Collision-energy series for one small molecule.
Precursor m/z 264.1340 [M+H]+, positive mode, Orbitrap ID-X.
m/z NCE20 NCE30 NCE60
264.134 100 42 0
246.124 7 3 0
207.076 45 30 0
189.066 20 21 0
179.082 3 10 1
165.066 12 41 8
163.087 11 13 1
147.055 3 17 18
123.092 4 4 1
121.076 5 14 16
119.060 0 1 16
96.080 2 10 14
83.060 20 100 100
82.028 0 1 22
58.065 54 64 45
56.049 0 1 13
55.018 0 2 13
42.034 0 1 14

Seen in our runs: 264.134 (C13H18N3O3+) tops the low-energy scan, 83.060 (C4H7N2+) tops the high-energy scan.
Q: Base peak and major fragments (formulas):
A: 207.076 C10H11N2O3+, 189.066 C10H9N2O2+, 179.082 C9H11N2O2+, 165.066 C8H9N2O2+, 163.087 C9H11N2O+, 147.055 C8H7N2O+, 121.076 C7H9N2+, 119.060 C7H7N2+
Q: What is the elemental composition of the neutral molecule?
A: C13H17N3O3
Q: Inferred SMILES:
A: Cn1nccc1C1C(C(=O)O)CCC(=O)N1C1CC1
